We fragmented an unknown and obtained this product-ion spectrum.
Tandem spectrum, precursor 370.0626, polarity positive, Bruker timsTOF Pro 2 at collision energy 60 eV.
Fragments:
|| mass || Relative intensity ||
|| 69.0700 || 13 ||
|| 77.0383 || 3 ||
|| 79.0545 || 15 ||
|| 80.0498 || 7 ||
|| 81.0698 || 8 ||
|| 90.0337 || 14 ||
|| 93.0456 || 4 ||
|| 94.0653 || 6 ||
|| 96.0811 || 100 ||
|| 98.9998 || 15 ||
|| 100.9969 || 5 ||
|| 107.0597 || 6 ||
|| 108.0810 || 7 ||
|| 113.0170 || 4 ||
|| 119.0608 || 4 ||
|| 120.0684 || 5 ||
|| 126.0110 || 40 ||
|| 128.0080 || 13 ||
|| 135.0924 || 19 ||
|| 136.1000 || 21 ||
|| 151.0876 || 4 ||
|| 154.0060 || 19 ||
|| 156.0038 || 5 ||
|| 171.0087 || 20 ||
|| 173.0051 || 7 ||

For [M+H]+ the neutral molecule weighs 370.0626 - 1.0073 = 369.0553.
Mass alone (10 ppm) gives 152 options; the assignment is C15H16ClN3O4S, error +0.9 ppm, RDBE 9.
Product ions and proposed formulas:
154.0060 C7H5ClNO+, loss of C8H12N2O3S
136.1000 C8H12N2+, loss of C7H5ClNO4S
135.0924 C8H11N2+, loss of C7H6ClNO4S
126.0110 C6H5ClN+, loss of C9H12N2O4S
107.0597 C6H7N2+, loss of C9H10ClNO4S
94.0653 C6H8N+, loss of C9H9ClN2O4S
90.0337 C6H4N+, loss of C9H13ClN2O4S
79.0545 C6H7+, loss of C9H10ClN3O4S
69.0700 C5H9+, loss of C10H8ClN3O4S
Fragments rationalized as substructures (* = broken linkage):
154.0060 *Nc1ccc(Cl)c(C(*)=O)c1
136.1000 *c1cn2c(n1)CCCC2C
135.0924 *c1cn2c(n1)CCCC2C
126.0110 *Nc1ccc(Cl)c(*)c1
Pretty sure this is c1cc(Cl)c(C(=O)O)cc1NS(=O)(=O)c1cn2c(n1)CCCC2C - formula checks out as C15H16ClN3O4S.
